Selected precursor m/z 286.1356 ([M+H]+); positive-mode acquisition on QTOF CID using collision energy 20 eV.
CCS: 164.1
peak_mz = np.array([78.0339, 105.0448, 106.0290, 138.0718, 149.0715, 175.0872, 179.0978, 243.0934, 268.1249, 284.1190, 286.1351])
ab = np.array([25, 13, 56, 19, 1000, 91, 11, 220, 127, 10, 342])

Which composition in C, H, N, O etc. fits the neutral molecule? C16H16FN3O
Which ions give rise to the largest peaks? 268.1249 C16H15FN3+, 243.0934 C14H12FN2O+, 149.0715 C8H9N2O+
Translate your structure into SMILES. O=C(c1ccccn1)N1CCN(c2ccc(F)cc2)CC1
Library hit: 1-(4-fluorophenyl)-4-(pyridine-2-carbonyl)piperazine
